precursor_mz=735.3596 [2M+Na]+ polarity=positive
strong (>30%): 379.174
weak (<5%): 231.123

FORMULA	C19H24N4O3
PRECURSOR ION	C38H48N8NaO6+
INSTRUMENT	Bruker timsTOF Pro 2
COLLISION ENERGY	60 eV
CCS	261.7
